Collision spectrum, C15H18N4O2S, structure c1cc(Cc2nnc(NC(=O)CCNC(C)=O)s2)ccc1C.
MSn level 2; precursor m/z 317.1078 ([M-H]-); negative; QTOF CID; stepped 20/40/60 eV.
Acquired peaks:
big peaks (above 30% of base peak): [154.0624; 204.0602; 317.1081]
mid-size peaks (5-30%): [112.0521; 258.0706; 275.0975]
small peaks (below 5%): [95.0255]
